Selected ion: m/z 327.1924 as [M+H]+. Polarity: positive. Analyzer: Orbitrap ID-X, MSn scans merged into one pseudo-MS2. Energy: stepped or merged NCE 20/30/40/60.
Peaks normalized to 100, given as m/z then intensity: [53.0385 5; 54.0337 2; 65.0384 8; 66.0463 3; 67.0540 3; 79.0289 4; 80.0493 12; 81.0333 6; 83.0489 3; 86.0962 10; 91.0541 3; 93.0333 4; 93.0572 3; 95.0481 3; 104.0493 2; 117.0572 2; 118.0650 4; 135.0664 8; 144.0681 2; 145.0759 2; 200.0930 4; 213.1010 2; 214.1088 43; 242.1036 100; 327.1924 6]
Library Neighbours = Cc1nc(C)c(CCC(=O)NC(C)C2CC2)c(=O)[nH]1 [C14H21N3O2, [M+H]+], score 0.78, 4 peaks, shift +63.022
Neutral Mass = 326.1855
Candidate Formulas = C17H22N6O (-1.2 ppm), C16H32ClFOS (+1.5 ppm), C15H31ClO5 (-2.7 ppm), C14H23FN6O2 (-4.7 ppm); 17 CHNOPSFCl formulas within 5 ppm
Formula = C17H22N6O
Smiles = Cc1nnc2ccc(NCC(c3ccco3)N3CCCCC3)nn12
